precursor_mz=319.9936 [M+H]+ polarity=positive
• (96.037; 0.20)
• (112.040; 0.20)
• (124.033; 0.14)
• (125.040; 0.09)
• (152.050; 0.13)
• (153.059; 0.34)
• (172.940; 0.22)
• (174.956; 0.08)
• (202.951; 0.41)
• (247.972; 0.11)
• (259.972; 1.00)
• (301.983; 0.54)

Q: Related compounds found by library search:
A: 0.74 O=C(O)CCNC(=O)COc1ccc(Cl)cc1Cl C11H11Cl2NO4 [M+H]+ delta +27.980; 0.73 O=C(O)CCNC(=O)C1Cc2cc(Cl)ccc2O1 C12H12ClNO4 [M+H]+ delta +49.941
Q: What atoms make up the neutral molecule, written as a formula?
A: C11H11BrFNO4
Q: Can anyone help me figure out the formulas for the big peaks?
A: 301.983 C11H10BrFNO3+, 259.972 C9H8BrFNO2+, 202.951 C7H5BrFO+, 172.940 C6H3BrF+, 153.059 C8H8FNO+
Q: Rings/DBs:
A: 6
Q: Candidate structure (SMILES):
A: O=C(O)CCNC(=O)COc1ccc(F)cc1Br
Q: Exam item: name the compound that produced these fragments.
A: 3-[2-(2-bromo-4-fluorophenoxy)acetamido]propanoic acid
Q: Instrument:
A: Bruker timsTOF Pro 2
Q: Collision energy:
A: stepped 20/40/60 eV
Q: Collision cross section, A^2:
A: 159.2
